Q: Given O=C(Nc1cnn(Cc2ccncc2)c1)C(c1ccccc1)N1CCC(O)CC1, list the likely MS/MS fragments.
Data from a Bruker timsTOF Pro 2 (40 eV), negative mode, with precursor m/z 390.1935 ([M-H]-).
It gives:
High (over 30%): 108.020 [C4H2N3O-], 107.013
Mid (5 to 30%): 172.050, 156.058 [C9H6N3-], 144.055, 117.045 [C7H5N2-]
Low (up to 5%): 390.189, 199.060
